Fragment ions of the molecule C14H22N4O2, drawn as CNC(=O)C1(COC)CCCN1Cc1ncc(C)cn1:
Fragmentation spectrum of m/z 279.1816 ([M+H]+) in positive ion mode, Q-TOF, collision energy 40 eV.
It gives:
strong (>30%): 98.0607 113.0845 188.1185 220.1456
medium (5-30%): 80.0496 94.0656 95.0609 109.0767 147.0921 171.0932 216.1132
CCS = 164.2
